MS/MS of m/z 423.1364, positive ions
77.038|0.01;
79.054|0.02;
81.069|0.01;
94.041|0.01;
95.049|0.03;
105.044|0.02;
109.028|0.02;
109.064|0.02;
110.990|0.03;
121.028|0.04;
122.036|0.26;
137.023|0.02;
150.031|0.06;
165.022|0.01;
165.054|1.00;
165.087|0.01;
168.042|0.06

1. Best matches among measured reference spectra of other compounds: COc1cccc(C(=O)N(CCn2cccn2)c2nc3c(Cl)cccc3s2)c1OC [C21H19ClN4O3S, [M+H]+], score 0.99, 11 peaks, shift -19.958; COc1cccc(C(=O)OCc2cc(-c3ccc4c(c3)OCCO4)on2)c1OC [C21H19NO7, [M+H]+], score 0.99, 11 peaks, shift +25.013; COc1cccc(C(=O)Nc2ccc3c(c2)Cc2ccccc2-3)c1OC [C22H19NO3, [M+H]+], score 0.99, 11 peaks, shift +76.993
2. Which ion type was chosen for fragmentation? [M+H]+
3. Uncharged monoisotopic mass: 422.1300
4. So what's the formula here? C23H22N2O4S
5. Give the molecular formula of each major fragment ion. 165.054 C9H9O3+, 150.031 C8H6O3+, 122.036 C7H6O2+, 121.028 C7H5O2+, 95.049 C6H7O+
6. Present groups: amide; methoxy; benzene ring; thiophene
7. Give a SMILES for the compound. COc1cccc(C(=O)Nc2ccc3c(c2)N(C(=O)c2cccs2)CCC3)c1OC
8. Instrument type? Orbitrap ID-X
9. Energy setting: NCE 60%
